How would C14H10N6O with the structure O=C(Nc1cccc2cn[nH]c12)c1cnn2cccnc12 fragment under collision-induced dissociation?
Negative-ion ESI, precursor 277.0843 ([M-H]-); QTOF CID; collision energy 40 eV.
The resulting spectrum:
**Abundant** 118.041	132.057
**Less abundant** 158.036
**Low abundance** 105.046
Collision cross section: 164.3
